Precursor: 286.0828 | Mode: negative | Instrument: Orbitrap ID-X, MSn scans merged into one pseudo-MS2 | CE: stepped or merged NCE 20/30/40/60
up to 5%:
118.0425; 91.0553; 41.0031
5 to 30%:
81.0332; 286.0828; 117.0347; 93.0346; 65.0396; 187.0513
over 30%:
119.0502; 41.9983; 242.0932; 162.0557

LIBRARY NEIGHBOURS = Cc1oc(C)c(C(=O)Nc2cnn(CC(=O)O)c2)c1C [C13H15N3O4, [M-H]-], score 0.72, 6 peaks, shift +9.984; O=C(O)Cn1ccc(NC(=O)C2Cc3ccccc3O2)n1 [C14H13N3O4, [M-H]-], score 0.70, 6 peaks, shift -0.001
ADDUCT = [M-H]-
CANDIDATE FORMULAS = C14H13N3O4 (-1.8 ppm), C9H22ClN3OS2 (+2.8 ppm), C14H19ClFNS (-3.5 ppm), C13H16F2NO2P (+4.9 ppm); 14 CHNOPSFCl formulas within 5 ppm
FORMULA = C14H13N3O4
FRAGMENTS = 242.0932 C13H12N3O2-; 119.0502 C8H7O-; 41.9983 CNO-
NEUTRAL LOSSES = CO2 (carbon dioxide) to 242.0932
DIAGNOSTIC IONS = 41.9983 = cyanate
SMILES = c1(NC(=O)c2ccc3c(c2)CCO3)ccn(CC(=O)O)n1
